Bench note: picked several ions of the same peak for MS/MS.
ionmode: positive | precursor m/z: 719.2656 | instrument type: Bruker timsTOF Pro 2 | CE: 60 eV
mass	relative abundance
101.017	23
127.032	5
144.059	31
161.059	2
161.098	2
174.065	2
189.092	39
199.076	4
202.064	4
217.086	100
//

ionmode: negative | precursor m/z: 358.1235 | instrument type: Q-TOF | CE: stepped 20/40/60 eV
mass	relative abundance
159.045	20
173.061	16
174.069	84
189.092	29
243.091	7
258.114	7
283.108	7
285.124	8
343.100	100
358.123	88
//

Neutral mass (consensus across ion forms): 359.1292 from 719.2656 as [2M+H]+; 359.1308 from 358.1235 as [M-H]-
Formula	C18H21N3O3S
Fragments	from the [2M+H]+ precursor, 217.086 C13H13O3+, 144.059 C5H10N3S+, 127.032 C5H7N2S+, 101.017 C3H5N2S+
Smiles	COc1ccc2c(c1)C1(CCO2)CC1C(=O)NC(C)c1nnc(C)s1
